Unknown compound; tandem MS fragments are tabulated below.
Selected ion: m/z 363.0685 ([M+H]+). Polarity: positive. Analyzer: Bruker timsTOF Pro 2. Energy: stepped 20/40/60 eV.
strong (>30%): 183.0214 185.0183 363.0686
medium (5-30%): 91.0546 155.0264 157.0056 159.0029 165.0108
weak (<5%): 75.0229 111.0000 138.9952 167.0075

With [M+H]+ as the ion type, we get M = 363.0685 - 1.0073 = 362.0612.
Entry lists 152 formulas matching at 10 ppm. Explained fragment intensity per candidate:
C11H12F2N6O4S +0.9 ppm, 100%
C13H18N2O6S2 +1.6 ppm, 100%
C14H14N6O2S2 -2.0 ppm, 100%
C16H15ClN4O2S +2.2 ppm, 99%
Coverage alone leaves C16H15ClN4O2S and C13H18N2O6S2 tied. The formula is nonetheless C16H15ClN4O2S (+2.2 ppm, RDBE 11).
How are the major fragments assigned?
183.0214 C9H8ClO2+, loss of C7H8N4S
165.0108 C9H6ClO+, loss of C7H10N4OS
157.0056 C7H6ClO2+, loss of C9H10N4S
155.0264 C8H8ClO+, loss of C8H8N4OS
111.0000 C6H4Cl+, loss of C10H12N4O2S
91.0546 C7H7+, loss of C9H9ClN4O2S; benzyl/tropylium
75.0229 C6H3+, loss of C10H13ClN4O2S
Fragment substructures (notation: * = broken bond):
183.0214 *Cc1cc(Cl)c2c(c1)OCCO2
Name: 2-{[(8-chloro-2,3-dihydro-1,4-benzodioxin-6-yl)methyl]sulfanyl}-5,7-dimethyl-[1,2,4]triazolo[1,5-a]pyrimidine; Formula: C16H15ClN4O2S; SMILES: Cc1cc(C)n2nc(SCc3cc(Cl)c4c(c3)OCCO4)nc2n1
